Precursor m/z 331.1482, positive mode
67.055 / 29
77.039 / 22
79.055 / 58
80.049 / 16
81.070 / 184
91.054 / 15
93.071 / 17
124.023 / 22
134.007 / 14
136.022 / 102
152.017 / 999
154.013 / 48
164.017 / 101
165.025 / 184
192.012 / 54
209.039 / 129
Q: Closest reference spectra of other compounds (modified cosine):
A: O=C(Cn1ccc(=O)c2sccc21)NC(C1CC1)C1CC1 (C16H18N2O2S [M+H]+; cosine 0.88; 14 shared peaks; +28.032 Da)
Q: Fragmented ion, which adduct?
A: [M+H]+
Q: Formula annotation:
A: C18H22N2O2S
Q: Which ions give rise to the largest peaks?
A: 165.025 C8H7NOS+, 164.017 C8H6NOS+, 152.017 C7H6NOS+, 136.022 C7H6NS+, 81.070 C6H9+
Q: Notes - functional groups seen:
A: amide; pyridine; thiophene
Q: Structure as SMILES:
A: C(=O)(Cn1ccc(=O)c2sccc21)NC(C)C1CC2CCC1C2
Q: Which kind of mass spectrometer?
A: Bruker timsTOF Pro 2
Q: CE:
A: 60 eV
Q: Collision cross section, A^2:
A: 183.5
